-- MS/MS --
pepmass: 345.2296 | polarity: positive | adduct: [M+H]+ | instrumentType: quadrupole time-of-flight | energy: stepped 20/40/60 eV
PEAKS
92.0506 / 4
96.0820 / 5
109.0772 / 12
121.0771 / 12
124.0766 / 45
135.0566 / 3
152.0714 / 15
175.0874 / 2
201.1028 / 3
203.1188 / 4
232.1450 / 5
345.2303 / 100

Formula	C19H28N4O2
Groups	amide; tertiary amine; pyridine; piperidine
Smiles	Cc1cccc(NC(=O)C2CCCN(CC(=O)NC3CCCC3)C2)n1
